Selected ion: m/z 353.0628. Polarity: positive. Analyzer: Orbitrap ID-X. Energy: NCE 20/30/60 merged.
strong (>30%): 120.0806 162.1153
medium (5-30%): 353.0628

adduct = [M+H]+
formula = C15H16N2O4S2
smiles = O=C(O)c1cc(S(=O)(=O)N2CCN(c3ccccc3)CC2)cs1
